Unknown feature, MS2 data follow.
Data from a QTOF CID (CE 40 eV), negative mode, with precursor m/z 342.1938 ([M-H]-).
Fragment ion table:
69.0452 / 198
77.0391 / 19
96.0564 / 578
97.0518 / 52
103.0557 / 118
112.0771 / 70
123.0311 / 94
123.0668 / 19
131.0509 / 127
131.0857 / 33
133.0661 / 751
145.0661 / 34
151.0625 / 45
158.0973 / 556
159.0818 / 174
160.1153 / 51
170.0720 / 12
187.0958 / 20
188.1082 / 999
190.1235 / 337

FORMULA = C18H25N5O2
SMILES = CCn1ncnc1CNC(=O)N1CCC(c2ccccc2)C(CO)C1
NAME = (3R,4R)-N-[(1-ethyl-1H-1,2,4-triazol-5-yl)methyl]-3-(hydroxymethyl)-4-phenylpiperidine-1-carboxamide
